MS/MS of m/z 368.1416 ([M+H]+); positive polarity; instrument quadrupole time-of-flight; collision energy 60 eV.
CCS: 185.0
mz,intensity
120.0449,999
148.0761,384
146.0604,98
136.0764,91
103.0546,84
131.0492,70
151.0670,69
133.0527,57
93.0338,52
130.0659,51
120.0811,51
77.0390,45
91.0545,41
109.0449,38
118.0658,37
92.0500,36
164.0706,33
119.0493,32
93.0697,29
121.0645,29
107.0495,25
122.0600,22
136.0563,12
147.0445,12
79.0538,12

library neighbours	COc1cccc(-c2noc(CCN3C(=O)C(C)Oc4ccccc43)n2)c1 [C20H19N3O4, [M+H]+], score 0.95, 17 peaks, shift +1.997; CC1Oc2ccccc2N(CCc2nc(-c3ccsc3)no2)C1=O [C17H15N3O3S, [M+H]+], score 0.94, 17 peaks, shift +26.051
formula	C20H18FN3O3
precursor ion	C20H19FN3O3+
fragments	148.0761 C9H10NO+, 146.0604 C9H8NO+, 131.0492 C9H7O+, 120.0449 C7H6NO+, 103.0546 C8H7+
diagnostic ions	109.0449 = fluorobenzyl, 77.0390 = phenyl
rdbe	13
groups	lactam, benzene ring, aryl fluoride
smiles	Cc1ccc(-c2noc(CCN3C(=O)C(C)Oc4ccccc43)n2)cc1F
